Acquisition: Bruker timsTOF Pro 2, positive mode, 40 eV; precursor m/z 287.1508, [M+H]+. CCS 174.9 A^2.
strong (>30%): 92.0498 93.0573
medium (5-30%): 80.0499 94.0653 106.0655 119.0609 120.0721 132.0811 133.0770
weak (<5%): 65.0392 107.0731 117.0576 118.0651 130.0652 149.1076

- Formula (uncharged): C15H18N4O2
- Structure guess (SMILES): O=C(Nc1c(C)noc1C)N(Cc1cccnc1)C1CC1
